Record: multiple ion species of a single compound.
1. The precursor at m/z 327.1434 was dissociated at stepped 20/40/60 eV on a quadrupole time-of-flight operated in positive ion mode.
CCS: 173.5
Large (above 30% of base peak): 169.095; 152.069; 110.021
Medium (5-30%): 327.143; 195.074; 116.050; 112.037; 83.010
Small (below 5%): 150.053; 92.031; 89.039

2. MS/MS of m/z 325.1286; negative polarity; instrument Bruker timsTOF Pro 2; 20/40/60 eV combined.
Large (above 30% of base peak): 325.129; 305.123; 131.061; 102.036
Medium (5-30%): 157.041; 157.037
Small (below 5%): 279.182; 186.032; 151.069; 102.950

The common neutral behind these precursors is 326.1361 from 327.1434 as [M+H]+, 326.1359 from 325.1286 as [M-H]-.
FORMULA	C15H17F3N4O
FRAGMENTS	from the [M+H]+ precursor, 169.095 C6H12F3N2+, 152.069 C6H9F3N+, 116.050 C8H6N+, 110.021 C3H3F3N+, 83.010 C2H2F3+
SMILES	N#Cc1cccc(CNC(=O)NC2CCN(CC(F)(F)F)C2)c1
